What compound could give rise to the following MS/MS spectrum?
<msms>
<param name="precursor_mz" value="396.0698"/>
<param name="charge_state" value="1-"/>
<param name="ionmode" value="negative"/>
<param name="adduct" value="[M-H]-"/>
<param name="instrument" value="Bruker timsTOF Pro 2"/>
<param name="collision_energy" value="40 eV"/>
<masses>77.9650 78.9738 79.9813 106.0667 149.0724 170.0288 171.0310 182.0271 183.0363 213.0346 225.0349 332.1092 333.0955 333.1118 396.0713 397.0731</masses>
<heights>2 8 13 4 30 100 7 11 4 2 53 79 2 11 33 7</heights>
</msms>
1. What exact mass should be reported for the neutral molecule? 397.0766
2. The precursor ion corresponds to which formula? C16H18N3O5S2-
3. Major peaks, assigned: 225.0349 C9H9N2O3S-; 183.0363 C8H9NO2S-; 182.0271 C8H8NO2S-; 170.0288 C7H8NO2S-; 106.0667 C7H8N-; 79.9813 H2NO2S-; 78.9738 HNO2S-
4. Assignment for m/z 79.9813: H2NO2S-
5. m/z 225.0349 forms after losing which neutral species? C7H9NO2S
6. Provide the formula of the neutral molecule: C16H19N3O5S2
7. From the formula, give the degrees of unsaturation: 9
8. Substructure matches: amide; sulfonamide; benzene ring
9. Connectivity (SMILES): c1cc(CNC(=O)c2ccc(S(N)(=O)=O)c(C)c2)cc(C)c1S(N)(=O)=O
